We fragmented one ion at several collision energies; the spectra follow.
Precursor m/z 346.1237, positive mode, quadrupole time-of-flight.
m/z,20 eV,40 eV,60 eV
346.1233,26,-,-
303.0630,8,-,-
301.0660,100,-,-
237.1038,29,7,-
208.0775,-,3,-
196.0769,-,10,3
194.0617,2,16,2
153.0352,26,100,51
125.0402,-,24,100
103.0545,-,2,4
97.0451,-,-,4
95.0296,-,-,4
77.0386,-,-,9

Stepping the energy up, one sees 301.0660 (C12H14FN2O4S+) lose its lead to 125.0402 (C7H6FO+).
1. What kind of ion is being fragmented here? [M+H]+
2. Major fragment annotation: 301.0660 C12H14FN2O4S+, 237.1038 C12H14FN2O2+, 196.0769 C10H11FNO2+, 194.0617 C10H9FNO2+, 153.0352 C8H6FO2+, 125.0402 C7H6FO+
3. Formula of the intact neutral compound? C14H20FN3O4S
4. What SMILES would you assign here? CN(C)S(=O)(=O)N1CCN(Cc2ccc(C(=O)O)cc2F)CC1
